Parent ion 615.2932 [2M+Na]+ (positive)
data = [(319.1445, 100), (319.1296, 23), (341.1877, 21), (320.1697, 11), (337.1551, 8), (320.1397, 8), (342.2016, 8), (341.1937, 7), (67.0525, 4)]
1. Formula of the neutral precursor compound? C18H20N2O2
2. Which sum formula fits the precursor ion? C36H40N4NaO4+
3. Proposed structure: Cc1cc(C(=O)N2Cc3ccccc3C(C)(C)C2)cc(O)n1
4. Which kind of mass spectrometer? Bruker timsTOF Pro 2
5. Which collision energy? 20/40/60 eV combined
6. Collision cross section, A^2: 264.3
